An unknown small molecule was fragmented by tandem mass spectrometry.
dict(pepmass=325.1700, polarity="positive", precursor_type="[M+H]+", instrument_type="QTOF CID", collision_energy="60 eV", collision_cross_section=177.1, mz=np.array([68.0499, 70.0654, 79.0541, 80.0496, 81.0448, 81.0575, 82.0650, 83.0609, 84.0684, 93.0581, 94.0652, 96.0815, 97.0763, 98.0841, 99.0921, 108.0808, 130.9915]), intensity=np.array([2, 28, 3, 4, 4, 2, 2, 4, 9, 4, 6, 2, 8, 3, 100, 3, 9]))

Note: [M+H]+ assumed; M = 325.1700 - 1.0073 = 324.1627 Da.
10 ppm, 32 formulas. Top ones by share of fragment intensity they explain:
C15H21F5N2 +0.7 ppm, 100%
C15H24N4O2S +2.2 ppm, 100%
C12H23ClF2N6 -4.2 ppm, 100%
C12H22F2N4O4 +5.6 ppm, 100%
Tie-break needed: C15H24N4O2S = C15H21F5N2 on fragment coverage. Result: C15H24N4O2S (+2.2 ppm, RDBE 6).
Peak-by-peak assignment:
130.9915 C3H3N2O2S+, loss of C12H22N2
99.0921 C5H11N2+, loss of C10H14N2O2S
97.0763 C5H9N2+, loss of C10H16N2O2S
84.0684 C4H8N2+, loss of C11H17N2O2S
70.0654 C4H8N+, loss of C11H17N3O2S
Product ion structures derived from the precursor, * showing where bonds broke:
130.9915 *n1cnc(S(*)(=O)=O)c1
99.0921 *CN1CCN(*)CC1
97.0763 *CN1CCN(*)CC1
84.0684 *N1CCN(*)CC1
We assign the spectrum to 1-(but-3-yn-1-yl)-4-{[1-(butan-2-yl)-1H-imidazol-4-yl]sulfonyl}piperazine, formula C15H24N4O2S, SMILES C#CCCN1CCN(S(=O)(=O)c2cn(C(C)CC)cn2)CC1.
Any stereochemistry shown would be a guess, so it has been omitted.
